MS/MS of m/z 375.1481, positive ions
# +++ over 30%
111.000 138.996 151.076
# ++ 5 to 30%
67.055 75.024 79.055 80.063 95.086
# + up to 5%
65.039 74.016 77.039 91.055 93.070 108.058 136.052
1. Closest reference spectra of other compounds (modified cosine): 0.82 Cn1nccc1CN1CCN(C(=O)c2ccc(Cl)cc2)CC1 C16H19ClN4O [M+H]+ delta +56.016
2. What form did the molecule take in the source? [M+H]+
3. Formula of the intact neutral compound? C20H23ClN2O3
4. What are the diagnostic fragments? 77.039 = phenyl
5. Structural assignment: CCc1cc(C(=O)N2CCN(C(=O)c3cccc(Cl)c3)CC2)oc1CC
6. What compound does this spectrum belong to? 1-(3-chlorobenzoyl)-4-(4,5-diethylfuran-2-carbonyl)piperazine
7. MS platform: Bruker timsTOF Pro 2
8. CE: 60 eV
9. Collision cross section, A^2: 197.6
